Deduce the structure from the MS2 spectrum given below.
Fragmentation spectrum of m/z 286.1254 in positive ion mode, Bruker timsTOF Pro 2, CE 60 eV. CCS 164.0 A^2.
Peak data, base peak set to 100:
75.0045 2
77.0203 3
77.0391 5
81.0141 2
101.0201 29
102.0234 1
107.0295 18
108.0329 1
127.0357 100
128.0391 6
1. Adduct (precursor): [M+H]+
2. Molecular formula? C14H17F2NO3
3. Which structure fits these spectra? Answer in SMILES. O1C(C)CN(Cc2cccc(F)c2F)CC1C(=O)OC
